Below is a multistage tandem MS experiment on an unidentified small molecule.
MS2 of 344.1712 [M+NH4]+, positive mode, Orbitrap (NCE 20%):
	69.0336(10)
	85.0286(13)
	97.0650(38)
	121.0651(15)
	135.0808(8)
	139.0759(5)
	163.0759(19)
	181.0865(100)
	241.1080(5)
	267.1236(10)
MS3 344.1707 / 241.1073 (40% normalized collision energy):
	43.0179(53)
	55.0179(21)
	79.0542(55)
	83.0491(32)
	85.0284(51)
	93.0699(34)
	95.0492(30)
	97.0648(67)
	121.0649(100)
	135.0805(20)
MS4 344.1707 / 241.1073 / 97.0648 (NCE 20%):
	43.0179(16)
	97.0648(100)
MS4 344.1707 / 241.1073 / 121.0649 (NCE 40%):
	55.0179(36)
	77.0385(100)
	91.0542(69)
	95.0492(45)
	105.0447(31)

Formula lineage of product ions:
C16H26NO7+, minus C4H9NO2 gives C12H17O5+
1. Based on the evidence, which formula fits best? C16H22O7
2. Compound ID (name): [(4E)-7-acetyloxy-6-hydroxy-2-methyl-10-oxo-2,3,6,7,8,9-hexahydrooxecin-3-yl] (E)-but-2-enoate
3. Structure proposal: CC=CC(=O)OC1C=CC(O)C(OC(C)=O)CCC(=O)OC1C
